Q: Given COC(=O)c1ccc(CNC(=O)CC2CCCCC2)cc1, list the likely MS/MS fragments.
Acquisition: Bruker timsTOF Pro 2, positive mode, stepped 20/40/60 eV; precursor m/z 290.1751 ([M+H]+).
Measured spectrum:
# big peaks
121.065, 149.060, 290.176
# mid-size peaks
91.054, 77.039, 90.047, 258.149, 118.042
Ion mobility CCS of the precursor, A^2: 179.2
